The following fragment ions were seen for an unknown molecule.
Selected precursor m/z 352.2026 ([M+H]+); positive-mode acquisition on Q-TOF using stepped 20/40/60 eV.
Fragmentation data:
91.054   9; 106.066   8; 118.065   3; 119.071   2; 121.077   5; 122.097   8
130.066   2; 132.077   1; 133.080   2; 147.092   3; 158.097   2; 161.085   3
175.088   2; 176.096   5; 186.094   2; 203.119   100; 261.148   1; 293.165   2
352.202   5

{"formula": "C21H25N3O2", "smiles": "CC(Nc1ccc(N2CCCC2=O)cc1)C(=O)N(C)Cc1ccccc1"}
